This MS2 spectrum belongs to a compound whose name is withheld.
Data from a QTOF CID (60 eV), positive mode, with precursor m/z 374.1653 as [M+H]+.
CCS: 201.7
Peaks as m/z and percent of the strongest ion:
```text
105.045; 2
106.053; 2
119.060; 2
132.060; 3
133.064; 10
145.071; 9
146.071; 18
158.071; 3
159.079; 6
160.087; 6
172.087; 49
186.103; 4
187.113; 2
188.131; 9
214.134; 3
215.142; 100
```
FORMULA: C18H23N5O2S
SMILES: CCn1cc(S(=O)(=O)Nc2ccc3[nH]c(C4CCCCC4)nc3c2)cn1
